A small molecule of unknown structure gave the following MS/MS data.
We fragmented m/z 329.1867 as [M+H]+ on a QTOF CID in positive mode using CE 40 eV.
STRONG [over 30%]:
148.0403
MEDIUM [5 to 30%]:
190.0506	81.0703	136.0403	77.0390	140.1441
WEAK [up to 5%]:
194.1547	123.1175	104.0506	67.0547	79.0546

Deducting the [M+H]+ adduct from the precursor gives 329.1867 - 1.0073 = 328.1794 Da.
Only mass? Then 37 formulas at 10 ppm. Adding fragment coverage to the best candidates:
C12H24N8OS +0.1 ppm, 100%
C19H24N2O3 +2.2 ppm, 100%
C14H25ClN6O +4.8 ppm, 100%
Tie-break: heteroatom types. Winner C19H24N2O3 (+2.2 ppm, RDBE 9); runner-up C12H24N8OS needs more element kinds.
Here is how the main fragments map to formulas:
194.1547 C12H20NO+, loss of C7H5NO2
190.0506 C10H8NO3+, loss of C9H17N
148.0403 C8H6NO2+, loss of C11H19NO
140.1441 C9H18N+, loss of C10H7NO3
136.0403 C7H6NO2+, loss of C12H19NO
123.1175 C9H15+, loss of C10H10N2O3
81.0703 C6H9+, loss of C13H16N2O3
77.0390 C6H5+, loss of C13H20N2O3; phenyl
Parts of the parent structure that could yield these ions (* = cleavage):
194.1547 *CCC(=O)N1CCCC1C1CCCC1
190.0506 *C(=O)CCn1c(=O)oc2ccccc21
148.0403 *Cn1c(=O)oc2ccccc21
140.1441 *N1CCCC1C1CCCC1
Final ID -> O=C(CCn1c(=O)oc2ccccc21)N1CCCC1C1CCCC1 | C19H24N2O3
The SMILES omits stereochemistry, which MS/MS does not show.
